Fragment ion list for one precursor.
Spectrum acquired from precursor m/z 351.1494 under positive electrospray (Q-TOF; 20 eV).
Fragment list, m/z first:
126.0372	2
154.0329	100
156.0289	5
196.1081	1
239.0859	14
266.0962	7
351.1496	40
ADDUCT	[M+H]+
FORMULA	C16H22N4O3S
SMILES	CC(C)c1nnc(C2COCCN2C(=O)c2cnc(C(C)C)s2)o1
